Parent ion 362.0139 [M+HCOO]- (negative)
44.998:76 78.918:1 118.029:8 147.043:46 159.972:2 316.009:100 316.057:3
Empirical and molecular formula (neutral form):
C14H12BrN3O
Anyone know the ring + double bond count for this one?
10
Structural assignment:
c1cc(CNc2cc(-c3ccco3)[nH]n2)ccc1Br
Which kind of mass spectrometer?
Orbitrap ID-X
Collision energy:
stepped or merged NCE 15/20/60
